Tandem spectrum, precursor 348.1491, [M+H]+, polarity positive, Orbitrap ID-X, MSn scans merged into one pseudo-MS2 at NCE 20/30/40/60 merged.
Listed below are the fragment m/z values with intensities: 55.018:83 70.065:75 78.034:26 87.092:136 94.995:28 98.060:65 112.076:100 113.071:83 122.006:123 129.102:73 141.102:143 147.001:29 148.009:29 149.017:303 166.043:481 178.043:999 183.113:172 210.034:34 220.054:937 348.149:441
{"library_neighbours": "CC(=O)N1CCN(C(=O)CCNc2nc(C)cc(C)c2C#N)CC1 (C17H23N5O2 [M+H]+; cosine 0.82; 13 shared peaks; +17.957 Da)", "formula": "C16H21N5O2S", "fragments": "220.054 C10H10N3OS+; 178.043 C8H8N3S+; 166.043 C7H8N3S+", "smiles": "CC(=O)N1CCN(C(=O)CCNc2ncnc3scc(C)c23)CC1"}
